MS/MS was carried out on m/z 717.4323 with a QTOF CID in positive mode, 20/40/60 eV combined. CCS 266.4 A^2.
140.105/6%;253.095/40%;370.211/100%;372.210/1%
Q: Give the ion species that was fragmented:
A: [2M+Na]+
Q: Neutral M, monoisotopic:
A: 347.2209
Q: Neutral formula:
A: C19H29N3O3
Q: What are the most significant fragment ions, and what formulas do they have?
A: 370.211 C19H29N3NaO3+, 253.095 C13H14N2NaO2+, 140.105 C6H15NNaO+
Q: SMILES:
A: c1cccc(C(=O)N2CCC(NC(=O)NC(C)(CO)C(C)C)CC2)c1
